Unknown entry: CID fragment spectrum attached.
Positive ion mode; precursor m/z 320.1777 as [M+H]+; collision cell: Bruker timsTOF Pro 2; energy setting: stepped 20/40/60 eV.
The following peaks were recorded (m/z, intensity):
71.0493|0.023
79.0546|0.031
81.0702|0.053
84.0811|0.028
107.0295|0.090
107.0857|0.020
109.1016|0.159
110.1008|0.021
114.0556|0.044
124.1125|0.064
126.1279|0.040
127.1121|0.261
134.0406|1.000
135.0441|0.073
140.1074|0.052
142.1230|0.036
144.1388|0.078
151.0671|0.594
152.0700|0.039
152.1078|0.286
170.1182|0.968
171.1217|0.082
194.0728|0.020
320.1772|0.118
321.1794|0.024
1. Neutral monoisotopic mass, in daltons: 319.1696
2. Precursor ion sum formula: C17H23FN3O2+
3. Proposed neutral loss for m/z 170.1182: C8H7FN2
4. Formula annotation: C17H22FN3O2
5. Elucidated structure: N#Cc1ccc(F)c(CNC(=O)NCCCC2CCCCO2)c1
